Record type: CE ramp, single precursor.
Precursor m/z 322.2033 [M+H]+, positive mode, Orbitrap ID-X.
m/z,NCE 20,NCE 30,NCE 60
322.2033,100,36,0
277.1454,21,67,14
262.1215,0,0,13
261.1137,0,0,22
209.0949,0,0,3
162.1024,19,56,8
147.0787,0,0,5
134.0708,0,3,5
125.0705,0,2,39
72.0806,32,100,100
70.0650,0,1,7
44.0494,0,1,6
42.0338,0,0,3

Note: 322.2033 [C19H24N5+] is the top peak at low CE, replaced by 72.0806 [C4H10N+] once the energy is high.
1. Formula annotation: C19H23N5
2. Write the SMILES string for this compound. CC(C)c1cc(NCCN(C)C)n2c(nc3ccccc32)c1C#N
